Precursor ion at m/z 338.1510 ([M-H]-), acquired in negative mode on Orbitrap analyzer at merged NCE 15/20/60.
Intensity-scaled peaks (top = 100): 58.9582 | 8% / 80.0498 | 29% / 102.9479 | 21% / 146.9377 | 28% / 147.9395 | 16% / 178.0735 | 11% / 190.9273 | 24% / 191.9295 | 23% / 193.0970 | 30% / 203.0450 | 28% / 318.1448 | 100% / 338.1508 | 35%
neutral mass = 339.1594
precursor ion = C16H21FN3O4-
fragments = 318.1448 C16H20N3O4-; 193.0970 C10H13N2O2-; 80.0498 C5H6N-
neutral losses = FH (hydrogen fluoride) to 318.1448
formula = C16H22FN3O4
rdbe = 7
groups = amide, alcohol, methoxy, urea, benzene ring, pyrrolidine
smiles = c1(OC)cc(C(=O)N(C)C)ccc1NC(=O)N1CCC(F)(CO)C1
